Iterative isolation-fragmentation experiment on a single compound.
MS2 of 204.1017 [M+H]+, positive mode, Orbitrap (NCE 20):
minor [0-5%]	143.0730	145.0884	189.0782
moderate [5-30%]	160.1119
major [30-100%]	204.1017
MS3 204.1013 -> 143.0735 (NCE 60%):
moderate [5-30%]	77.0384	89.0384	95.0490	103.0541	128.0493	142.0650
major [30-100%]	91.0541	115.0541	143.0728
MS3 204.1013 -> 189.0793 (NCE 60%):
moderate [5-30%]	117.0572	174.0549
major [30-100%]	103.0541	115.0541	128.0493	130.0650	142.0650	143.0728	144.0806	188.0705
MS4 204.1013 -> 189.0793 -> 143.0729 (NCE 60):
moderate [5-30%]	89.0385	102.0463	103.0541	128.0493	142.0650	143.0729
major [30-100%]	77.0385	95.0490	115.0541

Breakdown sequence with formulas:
C12H14NO2+ -(C2H5O2)-> C10H9N+
C12H14NO2+ -(CH3)-> C11H11NO2+ -(CH2O2)-> C10H9N+
{"formula": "C12H13NO2", "smiles": "C(=O)(O)c1cccc2c1C(C)(C)C(C)=N2", "name": "2,3,3-trimethyl-3H-indole-4-carboxylic acid"}
